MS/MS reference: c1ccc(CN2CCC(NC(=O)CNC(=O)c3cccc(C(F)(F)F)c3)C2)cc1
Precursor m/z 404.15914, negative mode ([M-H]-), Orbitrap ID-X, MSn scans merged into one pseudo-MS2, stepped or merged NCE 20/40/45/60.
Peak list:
m/z (Th)|rel. int.
41.99832|37
145.02672|36
162.03573|39
202.04766|16
228.02739|28
230.12886|10
258.12452|100
404.15891|79
